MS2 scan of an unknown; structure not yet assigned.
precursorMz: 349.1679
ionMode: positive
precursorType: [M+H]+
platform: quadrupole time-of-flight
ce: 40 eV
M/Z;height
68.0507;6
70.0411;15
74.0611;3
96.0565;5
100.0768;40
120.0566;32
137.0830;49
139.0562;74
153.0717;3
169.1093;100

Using [M+H]+, the arithmetic 349.1679 - 1.0073 gives 348.1606 Da for M.
Of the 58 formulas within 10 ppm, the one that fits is C17H21FN4O3 (+2.5 ppm, RDBE 9).
Fragments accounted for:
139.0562 C8H8FO+, loss of C9H14N4O2
100.0768 C5H10NO+, loss of C12H12FN3O2
74.0611 C3H8NO+, loss of C14H14FN3O2
70.0411 C2H4N3+, loss of C15H18FNO3
68.0507 C4H6N+, loss of C13H16FN3O3
Fragment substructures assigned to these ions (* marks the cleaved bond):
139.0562 *Cc1ccc(OC)c(F)c1
100.0768 *C1CC(OC)CN1*
70.0411 *c1ncn[nH]1
Best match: 3-(3-fluoro-4-methoxyphenyl)-1-[(2S,4R)-4-methoxy-2-(1H-1,2,4-triazol-5-yl)pyrrolidin-1-yl]propan-1-one (C17H21FN4O3), SMILES C1C(OC)CN(C(=O)CCc2ccc(OC)c(F)c2)C1c1ncn[nH]1
